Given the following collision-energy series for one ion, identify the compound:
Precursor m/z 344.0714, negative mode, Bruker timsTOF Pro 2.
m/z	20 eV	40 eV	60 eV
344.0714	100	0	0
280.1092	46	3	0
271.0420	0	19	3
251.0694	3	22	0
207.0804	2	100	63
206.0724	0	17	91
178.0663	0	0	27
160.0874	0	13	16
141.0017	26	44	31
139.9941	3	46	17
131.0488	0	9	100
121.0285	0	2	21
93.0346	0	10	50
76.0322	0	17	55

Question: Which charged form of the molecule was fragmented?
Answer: [M-H]-
Question: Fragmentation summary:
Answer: 160.0874 C9H10N3-; 141.0017 C6H5O2S-; 121.0285 C7H5O2-; 93.0346 C6H5O-; 76.0322 C6H4-
Question: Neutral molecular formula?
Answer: C16H15N3O4S
Question: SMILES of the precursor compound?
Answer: CCn1cc2ccc(NS(=O)(=O)c3ccc(C(=O)O)cc3)cc2n1
